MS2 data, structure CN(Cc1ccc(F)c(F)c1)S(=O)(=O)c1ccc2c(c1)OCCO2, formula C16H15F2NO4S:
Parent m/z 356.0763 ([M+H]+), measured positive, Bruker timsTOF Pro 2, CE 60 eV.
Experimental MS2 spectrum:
Peak         m/z          height       annotation
1            101.020      88
2            107.013      37           C6H3O2+
3            107.030      54           C7H4F+
4            127.036      1000         C7H5F2+
5            177.052      30
CCS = 175.3
